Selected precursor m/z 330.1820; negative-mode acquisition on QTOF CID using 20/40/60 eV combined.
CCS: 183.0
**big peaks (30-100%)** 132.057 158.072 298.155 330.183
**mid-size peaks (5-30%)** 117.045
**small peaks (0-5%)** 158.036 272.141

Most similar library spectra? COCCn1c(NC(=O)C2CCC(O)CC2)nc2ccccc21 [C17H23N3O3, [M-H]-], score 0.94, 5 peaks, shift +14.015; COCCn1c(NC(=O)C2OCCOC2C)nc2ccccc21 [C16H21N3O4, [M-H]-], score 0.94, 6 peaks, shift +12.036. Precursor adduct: [M-H]-. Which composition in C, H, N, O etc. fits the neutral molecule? C18H25N3O3. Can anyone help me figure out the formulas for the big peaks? 298.155 C17H20N3O2-, 158.072 C9H8N3-, 132.057 C7H6N3-. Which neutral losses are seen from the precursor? CH4O (methanol) to 298.155. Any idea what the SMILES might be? CCC1OCCCC1C(=O)Nc1nc2ccccc2n1CCOC.
